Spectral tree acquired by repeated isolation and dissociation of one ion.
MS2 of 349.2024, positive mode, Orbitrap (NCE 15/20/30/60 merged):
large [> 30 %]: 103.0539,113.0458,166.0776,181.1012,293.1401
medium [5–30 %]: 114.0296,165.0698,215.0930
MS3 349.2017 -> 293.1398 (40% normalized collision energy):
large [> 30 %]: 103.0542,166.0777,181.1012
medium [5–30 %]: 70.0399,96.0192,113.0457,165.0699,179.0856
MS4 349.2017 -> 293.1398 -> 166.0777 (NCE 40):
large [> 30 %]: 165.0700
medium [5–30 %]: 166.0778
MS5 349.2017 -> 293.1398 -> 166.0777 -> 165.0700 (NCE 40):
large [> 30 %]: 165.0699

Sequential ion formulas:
C21H25N4O+ -(C4H8)-> C17H17N4O+ -(C4H7N4O)-> C13H10+ -(H)-> C13H9+
1. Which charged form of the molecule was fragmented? [M+H]+
2. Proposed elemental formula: C21H24N4O
3. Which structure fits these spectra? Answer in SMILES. CC(C)(C)n1cnc(C(=O)NCC(c2ccccc2)c2ccccc2)n1
4. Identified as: 1-tert-butyl-N-(2,2-diphenylethyl)-1H-1,2,4-triazole-3-carboxamide
